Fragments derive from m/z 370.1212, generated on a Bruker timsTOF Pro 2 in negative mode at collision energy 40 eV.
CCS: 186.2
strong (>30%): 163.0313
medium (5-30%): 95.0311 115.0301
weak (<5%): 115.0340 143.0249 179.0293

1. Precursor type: [M-H]-
2. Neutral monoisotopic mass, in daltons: 371.1281
3. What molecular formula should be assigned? C19H18FN3O4
4. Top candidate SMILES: CCOc1ccc(-c2nonc2NC(=O)c2ccccc2F)cc1OCC
5. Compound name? N-[4-(3,4-diethoxyphenyl)-1,2,5-oxadiazol-3-yl]-2-fluorobenzamide
